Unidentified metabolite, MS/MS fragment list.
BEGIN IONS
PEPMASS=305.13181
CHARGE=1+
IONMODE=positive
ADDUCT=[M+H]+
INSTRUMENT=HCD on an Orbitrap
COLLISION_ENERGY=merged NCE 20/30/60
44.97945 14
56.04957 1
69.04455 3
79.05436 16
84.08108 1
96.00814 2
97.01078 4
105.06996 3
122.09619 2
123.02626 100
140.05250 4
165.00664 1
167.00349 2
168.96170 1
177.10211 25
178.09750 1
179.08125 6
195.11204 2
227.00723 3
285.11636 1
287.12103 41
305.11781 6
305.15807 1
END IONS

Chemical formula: C16H20N2O2S. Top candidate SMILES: O=C(NCCc1ccccc1)NCCC(O)c1ccsc1.
